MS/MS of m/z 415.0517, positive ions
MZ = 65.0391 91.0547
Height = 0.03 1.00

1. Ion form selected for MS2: [M+H]+
2. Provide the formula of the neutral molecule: C16H13F3N4O2S2
3. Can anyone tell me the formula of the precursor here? C16H14F3N4O2S2+
4. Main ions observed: 91.0547 C7H7+
5. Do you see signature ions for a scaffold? 91.0547 = benzyl/tropylium
6. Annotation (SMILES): O=S(=O)(Nc1cn(Cc2ccccc2)nn1)c1ccc(SC(F)(F)F)cc1
7. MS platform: Bruker timsTOF Pro 2
8. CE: 60 eV
9. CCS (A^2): 192.0
